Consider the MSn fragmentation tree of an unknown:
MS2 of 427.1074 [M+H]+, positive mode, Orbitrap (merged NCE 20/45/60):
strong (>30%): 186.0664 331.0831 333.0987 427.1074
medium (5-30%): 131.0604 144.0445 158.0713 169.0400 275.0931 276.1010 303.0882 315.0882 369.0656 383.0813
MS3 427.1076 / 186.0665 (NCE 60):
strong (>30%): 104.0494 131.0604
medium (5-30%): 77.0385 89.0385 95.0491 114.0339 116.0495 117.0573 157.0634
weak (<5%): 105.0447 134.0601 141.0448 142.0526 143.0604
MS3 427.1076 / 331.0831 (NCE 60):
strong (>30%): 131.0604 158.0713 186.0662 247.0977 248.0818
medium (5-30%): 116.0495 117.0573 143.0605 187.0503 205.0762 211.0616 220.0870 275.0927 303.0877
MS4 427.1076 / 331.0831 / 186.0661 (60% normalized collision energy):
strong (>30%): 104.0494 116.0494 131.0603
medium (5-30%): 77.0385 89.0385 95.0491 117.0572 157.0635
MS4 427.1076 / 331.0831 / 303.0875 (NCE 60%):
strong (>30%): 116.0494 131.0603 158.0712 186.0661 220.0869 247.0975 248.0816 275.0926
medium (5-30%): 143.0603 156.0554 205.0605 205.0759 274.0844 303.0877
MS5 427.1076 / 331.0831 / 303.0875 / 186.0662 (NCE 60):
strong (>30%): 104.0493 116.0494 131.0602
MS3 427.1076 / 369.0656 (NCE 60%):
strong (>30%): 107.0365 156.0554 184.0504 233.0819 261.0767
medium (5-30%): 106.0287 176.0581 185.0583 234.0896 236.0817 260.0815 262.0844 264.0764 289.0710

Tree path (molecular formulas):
C20H19N4O5S+, minus C2H8O2S gives C18H11N4O3+, minus CO gives C17H11N4O2+
C20H19N4O5S+, minus C3H6O gives C17H13N4O4S+
Q: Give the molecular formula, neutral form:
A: C20H18N4O5S
Q: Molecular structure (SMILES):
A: COc1cccc(-c2nc3c(c(S(C)(=O)=O)nn3-c3ccccc3)c(=O)[nH]2)c1OC
Q: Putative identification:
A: 6-(2,3-dimethoxyphenyl)-3-(methylsulfonyl)-1-phenyl-1,5-dihydro-4H-pyrazolo[3,4-d]pyrimidin-4-one
